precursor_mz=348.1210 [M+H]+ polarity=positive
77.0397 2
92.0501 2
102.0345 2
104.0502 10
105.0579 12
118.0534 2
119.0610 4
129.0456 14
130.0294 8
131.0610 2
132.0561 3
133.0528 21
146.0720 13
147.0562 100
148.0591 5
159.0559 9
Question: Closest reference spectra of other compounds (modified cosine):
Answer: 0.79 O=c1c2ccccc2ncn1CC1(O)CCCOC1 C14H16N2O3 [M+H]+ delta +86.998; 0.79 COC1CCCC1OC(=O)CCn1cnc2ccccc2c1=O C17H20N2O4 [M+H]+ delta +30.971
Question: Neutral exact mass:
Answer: 347.1131
Question: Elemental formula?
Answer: C17H13N7O2
Question: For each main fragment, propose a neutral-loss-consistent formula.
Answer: 159.0559 C9H7N2O+, 147.0562 C8H7N2O+, 130.0294 C8H4NO+, 129.0456 C8H5N2+, 119.0610 C7H7N2+, 105.0579 C7H7N+, 104.0502 C7H6N+
Question: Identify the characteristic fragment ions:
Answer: 77.0397 = phenyl
Question: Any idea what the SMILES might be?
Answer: O=C(Cn1cnc2ccccc2c1=O)Nc1ccc(-n2cnnn2)cc1
Question: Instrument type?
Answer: Bruker timsTOF Pro 2
Question: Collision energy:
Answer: 40 eV
Question: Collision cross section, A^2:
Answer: 192.8
